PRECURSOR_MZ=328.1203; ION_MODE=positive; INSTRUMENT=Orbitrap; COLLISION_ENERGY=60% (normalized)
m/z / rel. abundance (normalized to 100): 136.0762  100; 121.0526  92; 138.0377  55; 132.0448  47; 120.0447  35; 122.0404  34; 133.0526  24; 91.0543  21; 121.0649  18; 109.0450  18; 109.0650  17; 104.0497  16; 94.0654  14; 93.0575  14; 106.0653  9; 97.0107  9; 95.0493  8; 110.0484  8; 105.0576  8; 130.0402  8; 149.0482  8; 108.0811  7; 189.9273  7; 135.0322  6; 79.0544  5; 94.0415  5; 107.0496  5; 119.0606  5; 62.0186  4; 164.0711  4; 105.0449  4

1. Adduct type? [M+H]+
2. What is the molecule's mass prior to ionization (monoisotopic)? 327.1132
3. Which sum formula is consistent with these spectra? C16H14FN5O2
4. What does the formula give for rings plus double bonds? 12
5. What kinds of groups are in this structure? amide, methoxy, benzene ring, aryl fluoride
6. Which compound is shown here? 2-[5-(2-Fluoro-phenyl)-tetrazol-2-yl]-N-(2-methoxy-phenyl)-acetamide
7. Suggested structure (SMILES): COc1ccccc1NC(=O)Cn1nnc(-c2ccccc2F)n1
